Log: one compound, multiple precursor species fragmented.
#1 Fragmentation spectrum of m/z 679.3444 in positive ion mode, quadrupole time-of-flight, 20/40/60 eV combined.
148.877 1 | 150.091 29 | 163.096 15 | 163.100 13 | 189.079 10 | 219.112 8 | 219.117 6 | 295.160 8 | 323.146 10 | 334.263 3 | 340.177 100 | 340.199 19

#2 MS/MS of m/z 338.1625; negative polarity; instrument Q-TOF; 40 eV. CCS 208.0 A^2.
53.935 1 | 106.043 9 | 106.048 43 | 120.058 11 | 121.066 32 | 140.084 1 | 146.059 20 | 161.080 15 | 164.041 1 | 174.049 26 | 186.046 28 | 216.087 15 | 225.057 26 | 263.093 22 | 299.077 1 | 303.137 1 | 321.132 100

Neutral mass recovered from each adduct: 339.1686 from 679.3444 as [2M+H]+, 339.1698 from 338.1625 as [M-H]-.
{"formula": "C18H21N5O2", "fragments": "from the [2M+H]+ precursor, 340.177 C18H22N5O2+; 150.091 C9H12NO+", "smiles": "COc1cccc(CC(N)C(=O)Nc2cnc3c(c2)c(C)nn3C)c1"}
